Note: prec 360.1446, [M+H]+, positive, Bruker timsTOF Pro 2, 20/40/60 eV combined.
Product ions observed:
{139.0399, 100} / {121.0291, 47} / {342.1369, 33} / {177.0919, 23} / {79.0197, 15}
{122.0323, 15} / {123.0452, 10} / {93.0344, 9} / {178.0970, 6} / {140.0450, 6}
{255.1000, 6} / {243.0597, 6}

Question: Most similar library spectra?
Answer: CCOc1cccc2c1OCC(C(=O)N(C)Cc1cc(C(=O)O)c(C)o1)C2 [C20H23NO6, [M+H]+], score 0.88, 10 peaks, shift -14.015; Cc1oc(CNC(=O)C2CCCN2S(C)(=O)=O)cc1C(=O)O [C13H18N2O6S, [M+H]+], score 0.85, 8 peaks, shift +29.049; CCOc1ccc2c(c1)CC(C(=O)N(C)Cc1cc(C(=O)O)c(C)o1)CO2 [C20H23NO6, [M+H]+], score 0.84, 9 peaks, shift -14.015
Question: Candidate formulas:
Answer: C19H21NO6 (+1.2 ppm), C11H26ClN5O4S (-5.8 ppm), C15H25N3O3S2 (+10.0 ppm); 69 CHNOPSFCl formulas within 10 ppm
Question: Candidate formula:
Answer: C19H21NO6
Question: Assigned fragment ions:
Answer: 342.1369 C19H20NO5+; 177.0919 C11H13O2+; 139.0399 C7H7O3+; 123.0452 C7H7O2+; 121.0291 C7H5O2+; 93.0344 C6H5O+; 79.0197 C5H3O+
Question: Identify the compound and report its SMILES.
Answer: C1(C(=O)NCc2cc(C(=O)O)c(C)o2)COc2c(cccc2OCC)C1
